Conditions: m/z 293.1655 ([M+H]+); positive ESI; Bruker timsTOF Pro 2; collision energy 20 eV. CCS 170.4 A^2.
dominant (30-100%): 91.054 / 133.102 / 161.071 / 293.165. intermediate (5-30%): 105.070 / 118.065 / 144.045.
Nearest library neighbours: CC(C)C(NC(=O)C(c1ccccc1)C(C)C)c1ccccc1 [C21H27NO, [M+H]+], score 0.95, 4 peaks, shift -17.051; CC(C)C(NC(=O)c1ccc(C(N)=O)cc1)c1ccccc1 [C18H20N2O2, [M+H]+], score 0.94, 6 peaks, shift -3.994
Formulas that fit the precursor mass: C19H20N2O (+2.3 ppm), C18H25ClO (-4.0 ppm), C16H24N2OS (-9.3 ppm); 16 CHNOPSFCl formulas within 10 ppm
Which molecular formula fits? C19H20N2O
Suggested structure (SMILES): c1(C(NC(=O)c2c[nH]c3ccccc23)C(C)C)ccccc1
